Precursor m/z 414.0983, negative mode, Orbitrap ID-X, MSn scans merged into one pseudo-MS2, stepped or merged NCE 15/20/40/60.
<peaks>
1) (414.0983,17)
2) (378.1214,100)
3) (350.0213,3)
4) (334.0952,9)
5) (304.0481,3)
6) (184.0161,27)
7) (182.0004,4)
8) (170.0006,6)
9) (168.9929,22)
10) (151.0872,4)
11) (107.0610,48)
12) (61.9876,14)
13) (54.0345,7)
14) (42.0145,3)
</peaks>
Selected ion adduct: [M+Cl]-
Exact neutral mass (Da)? 379.1299
Which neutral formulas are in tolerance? C18H25Cl2F2NO (+2.0 ppm), C18H22ClN3O4 (-2.6 ppm), C11H27ClN3O7P (+3.7 ppm); 56 CHNOPSFCl formulas within 5 ppm
Determine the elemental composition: C18H22ClN3O4
Q: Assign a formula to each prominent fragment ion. 378.1214 C18H21ClN3O4-; 334.0952 C16H17ClN3O3-; 182.0004 C8H5ClNO2-; 151.0872 C8H11N2O-; 107.0610 C6H7N2-
Deduced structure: COc1cc(CNC(=O)c2n[nH]c3c2CC(C)OC3C)cc(Cl)c1OC
